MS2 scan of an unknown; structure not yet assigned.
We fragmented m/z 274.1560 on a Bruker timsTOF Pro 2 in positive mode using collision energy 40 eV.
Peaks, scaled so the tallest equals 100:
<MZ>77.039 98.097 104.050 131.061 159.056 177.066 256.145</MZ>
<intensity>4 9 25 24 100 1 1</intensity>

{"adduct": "[M+H]+", "formula": "C15H19N3O2", "smiles": "c1c(C)cc2c[nH]nc2c1C(=O)N1CCCC1(C)CO"}
